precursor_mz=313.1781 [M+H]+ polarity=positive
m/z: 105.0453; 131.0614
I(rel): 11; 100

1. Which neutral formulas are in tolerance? C18H23F3O (+2.3 ppm), C16H20N6O (+3.1 ppm), C20H24O3 (-5.5 ppm); 30 CHNOPSFCl formulas within 10 ppm
2. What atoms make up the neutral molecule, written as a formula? C16H20N6O
3. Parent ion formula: C16H21N6O+
4. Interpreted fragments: 131.0614 C8H7N2+, 105.0453 C6H5N2+
5. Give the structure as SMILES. OC1(Cn2ccnn2)CCCN(Cc2cn3ccccc3n2)C1
6. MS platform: Bruker timsTOF Pro 2
7. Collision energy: 40 eV
8. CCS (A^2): 168.6
